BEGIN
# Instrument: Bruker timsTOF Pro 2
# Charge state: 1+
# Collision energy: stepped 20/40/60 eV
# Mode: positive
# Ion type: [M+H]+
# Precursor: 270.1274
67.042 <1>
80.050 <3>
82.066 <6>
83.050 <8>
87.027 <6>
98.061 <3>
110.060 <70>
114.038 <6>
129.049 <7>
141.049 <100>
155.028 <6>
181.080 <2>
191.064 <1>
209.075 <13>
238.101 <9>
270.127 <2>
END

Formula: C12H19N3O2S
Fragments: 238.101 C11H16N3OS+; 209.075 C10H13N2OS+; 155.028 C6H7N2OS+; 141.049 C6H9N2S+; 129.049 C5H9N2S+; 110.060 C6H8NO+; 83.050 C5H7O+; 82.066 C5H8N+
Rdbe: 5
Smiles: s1c(NC(=O)C2(OC)CCNCC2)nc(C)c1C
